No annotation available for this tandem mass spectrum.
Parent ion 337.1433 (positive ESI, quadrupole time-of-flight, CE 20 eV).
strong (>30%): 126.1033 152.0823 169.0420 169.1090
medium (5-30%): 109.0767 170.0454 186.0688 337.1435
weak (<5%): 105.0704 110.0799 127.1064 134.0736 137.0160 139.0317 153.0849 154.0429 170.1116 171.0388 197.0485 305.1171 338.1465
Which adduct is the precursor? [M+H]+
Neutral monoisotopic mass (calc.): 336.1353
Write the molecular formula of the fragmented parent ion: C16H22ClN4O2+
Annotate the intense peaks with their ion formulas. 305.1171 C15H18ClN4O+; 186.0688 C9H13ClNO+; 169.1090 C7H13N4O+; 169.0420 C9H10ClO+; 152.0823 C7H10N3O+; 126.1033 C6H12N3+; 109.0767 C6H9N2+
Ion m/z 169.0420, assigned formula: C9H10ClO+
Which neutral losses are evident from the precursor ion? CH4O (methanol) to 305.1171
Chemical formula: C16H21ClN4O2
Unsaturation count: 8
Functional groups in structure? methoxy, urea, benzene ring, pyrazole, aryl chloride
Deduced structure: COCC(NC(=O)NCCc1ccnn1C)c1ccc(Cl)cc1
Name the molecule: 1-[1-(4-chlorophenyl)-2-methoxyethyl]-3-[2-(1-methyl-1H-pyrazol-5-yl)ethyl]urea
